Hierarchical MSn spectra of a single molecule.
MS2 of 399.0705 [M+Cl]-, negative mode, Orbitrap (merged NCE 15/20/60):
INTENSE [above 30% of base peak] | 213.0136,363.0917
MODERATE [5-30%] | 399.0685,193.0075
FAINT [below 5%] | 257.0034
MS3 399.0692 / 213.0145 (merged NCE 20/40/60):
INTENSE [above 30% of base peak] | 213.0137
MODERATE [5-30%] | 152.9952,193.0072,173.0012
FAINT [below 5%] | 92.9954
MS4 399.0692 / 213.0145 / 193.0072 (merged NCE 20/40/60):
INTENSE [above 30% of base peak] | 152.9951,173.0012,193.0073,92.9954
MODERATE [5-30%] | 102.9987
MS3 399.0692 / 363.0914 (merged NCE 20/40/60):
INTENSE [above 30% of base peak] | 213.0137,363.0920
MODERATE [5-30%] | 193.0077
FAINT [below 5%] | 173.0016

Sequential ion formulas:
C16H14ClF6N2O-, minus C8H11ClN2O gives C8H3F6-, minus FH gives C8H2F5-
C16H14ClF6N2O-, minus ClH gives C16H13F6N2O-
FORMULA: C16H14F6N2O
SMILES: O=C(NCCCn1cccc1)c1cc(C(F)(F)F)cc(C(F)(F)F)c1
